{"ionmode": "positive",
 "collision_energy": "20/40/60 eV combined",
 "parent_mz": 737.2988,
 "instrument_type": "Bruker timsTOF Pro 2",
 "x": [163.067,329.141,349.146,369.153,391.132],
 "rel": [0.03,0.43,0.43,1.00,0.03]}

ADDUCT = [2M+H]+
NEUTRAL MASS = 368.1460
FORMULA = C17H19F3N4O2
FRAGMENTS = 329.141 C17H18FN4O2+
SMILES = CN(CC1CCc2nc(C(F)(F)F)cn2C1)C(=O)c1ccn(C)c(=O)c1
